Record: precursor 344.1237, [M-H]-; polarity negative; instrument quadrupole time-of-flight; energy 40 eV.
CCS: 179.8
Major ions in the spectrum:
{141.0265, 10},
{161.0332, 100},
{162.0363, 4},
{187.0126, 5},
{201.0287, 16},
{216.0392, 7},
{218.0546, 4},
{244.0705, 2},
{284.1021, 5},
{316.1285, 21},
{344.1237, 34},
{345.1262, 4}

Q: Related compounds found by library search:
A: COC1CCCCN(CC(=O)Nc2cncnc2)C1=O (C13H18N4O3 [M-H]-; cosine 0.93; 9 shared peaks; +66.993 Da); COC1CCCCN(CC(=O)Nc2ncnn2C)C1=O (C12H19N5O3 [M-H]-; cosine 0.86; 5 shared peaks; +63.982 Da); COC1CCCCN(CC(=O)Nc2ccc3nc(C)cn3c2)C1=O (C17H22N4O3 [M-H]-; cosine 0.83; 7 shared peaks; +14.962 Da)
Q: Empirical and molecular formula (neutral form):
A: C15H18F3N3O3
Q: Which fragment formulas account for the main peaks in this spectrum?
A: 316.1285 C14H17F3N3O2-; 284.1021 C13H13F3N3O-; 218.0546 C8H7F3N3O-; 216.0392 C8H5F3N3O-; 201.0287 C8H4F3N2O-; 187.0126 C7H2F3N2O-; 161.0332 C6H4F3N2-; 141.0265 C6H3F2N2-
Q: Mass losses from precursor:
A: CO (carbon monoxide) to 316.1285
Q: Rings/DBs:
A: 7
Q: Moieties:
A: amide, lactam, methoxy, pyridine, trifluoromethyl
Q: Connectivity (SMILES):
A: COC1CCCCN(CC(=O)Nc2ccc(C(F)(F)F)nc2)C1=O
